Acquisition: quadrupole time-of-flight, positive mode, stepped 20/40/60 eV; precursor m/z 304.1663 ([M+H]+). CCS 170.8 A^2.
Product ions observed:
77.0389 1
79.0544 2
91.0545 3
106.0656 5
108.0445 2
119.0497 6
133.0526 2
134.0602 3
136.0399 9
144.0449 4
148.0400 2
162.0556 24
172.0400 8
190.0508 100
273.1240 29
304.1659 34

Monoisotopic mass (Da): 303.1583. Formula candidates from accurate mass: C11H24F3N3OS (-0.6 ppm), C16H21N3O3 (+2.4 ppm), C12H25F3NO2P (+5.0 ppm), C14H18FN7 (-5.8 ppm), C11H21F4N3O2 (+6.7 ppm); 20 CHNOPSFCl formulas within 10 ppm. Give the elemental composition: C16H21N3O3. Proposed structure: CNC1CCCN(C(=O)c2cccc3c2OC(C)C(=O)N3)C1.
